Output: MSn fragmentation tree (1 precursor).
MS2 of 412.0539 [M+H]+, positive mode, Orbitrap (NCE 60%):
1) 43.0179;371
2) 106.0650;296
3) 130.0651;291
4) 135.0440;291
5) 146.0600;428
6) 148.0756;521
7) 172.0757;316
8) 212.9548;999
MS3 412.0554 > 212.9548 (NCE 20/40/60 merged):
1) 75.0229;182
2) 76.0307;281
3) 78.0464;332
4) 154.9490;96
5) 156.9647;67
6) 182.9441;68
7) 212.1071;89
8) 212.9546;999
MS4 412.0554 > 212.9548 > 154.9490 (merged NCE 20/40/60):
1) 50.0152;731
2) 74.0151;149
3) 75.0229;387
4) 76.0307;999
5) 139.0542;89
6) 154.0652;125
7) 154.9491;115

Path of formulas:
C21H19BrNO3+ -(C13H13NO)-> C8H6BrO2+ -(C2H2O2)-> C6H4Br+
What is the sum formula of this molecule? C21H18BrNO3
Please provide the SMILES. CC(=O)c1ccc2c(c1)C1C=CCC1C(c1cc3c(cc1Br)OCO3)N2
Identify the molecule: GPR30 Agonist, G-1
